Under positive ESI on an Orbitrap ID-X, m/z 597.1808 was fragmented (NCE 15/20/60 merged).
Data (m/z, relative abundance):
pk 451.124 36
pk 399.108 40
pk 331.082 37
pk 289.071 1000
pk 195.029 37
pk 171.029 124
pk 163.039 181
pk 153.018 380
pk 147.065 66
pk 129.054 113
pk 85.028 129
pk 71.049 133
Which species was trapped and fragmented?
[M+H]+
m/z 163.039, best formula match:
C9H7O3+
Formula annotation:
C27H32O15
Count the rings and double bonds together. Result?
12
Superclass/class:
Phenylpropanoids and polyketides / Flavonoids
List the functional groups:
ketone, phenol, alcohol, glycoside, benzene ring
Compound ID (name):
Neoeriocitrin
Output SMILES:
CC1OC(OC2C(Oc3cc(O)c4c(c3)OC(c3ccc(O)c(O)c3)CC4=O)OC(CO)C(O)C2O)C(O)C(O)C1O
